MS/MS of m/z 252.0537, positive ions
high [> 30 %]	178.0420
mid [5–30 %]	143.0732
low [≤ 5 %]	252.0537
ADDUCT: [M+H]+
CANDIDATE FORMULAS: C11H10ClN3O2 (+1.1 ppm), C7H11FN3O4P (-2.8 ppm), C8H11ClFN3O3 (-3.5 ppm), C9H6FN5O3 (+3.8 ppm); 11 CHNOPSFCl formulas within 5 ppm
FORMULA: C11H10ClN3O2
NAME: 2-[1-(3-chlorophenyl)-5-methyl-1H-1,2,3-triazol-4-yl]acetic acid
SMILES: Cc1c(CC(=O)O)nnn1-c1cccc(Cl)c1
INSTRUMENT: Orbitrap ID-X
COLLISION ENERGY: NCE 30
